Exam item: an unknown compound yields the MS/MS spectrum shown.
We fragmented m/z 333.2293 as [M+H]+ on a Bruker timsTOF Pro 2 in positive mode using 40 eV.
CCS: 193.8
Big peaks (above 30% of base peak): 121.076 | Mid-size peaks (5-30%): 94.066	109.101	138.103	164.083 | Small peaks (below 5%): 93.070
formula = C18H28N4O2
smiles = O=C(NC1CCC2(CCOCC2)CC1)NC1CCc2[nH]ncc2C1
